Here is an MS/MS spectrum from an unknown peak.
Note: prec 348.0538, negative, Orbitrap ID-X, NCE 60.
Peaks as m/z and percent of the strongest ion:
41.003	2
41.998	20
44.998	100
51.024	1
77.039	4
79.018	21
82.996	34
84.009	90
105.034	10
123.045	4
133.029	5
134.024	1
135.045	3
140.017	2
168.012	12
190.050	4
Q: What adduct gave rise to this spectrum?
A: [M+HCOO]-
Q: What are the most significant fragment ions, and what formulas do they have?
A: 84.009 C3H2NO2-, 82.996 C4H3S-, 79.018 C5H3O-
Q: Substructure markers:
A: 41.998 = cyanate
Q: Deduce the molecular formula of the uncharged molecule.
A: C15H13NO4S
Q: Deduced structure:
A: c1ccsc1C(=O)NCC(O)c1ccc(-c2ccco2)o1
